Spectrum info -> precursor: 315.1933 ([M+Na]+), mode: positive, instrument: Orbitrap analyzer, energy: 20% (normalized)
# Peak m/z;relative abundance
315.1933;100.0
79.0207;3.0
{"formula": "C18H28O3", "precursor_ion": "C18H28NaO3+"}
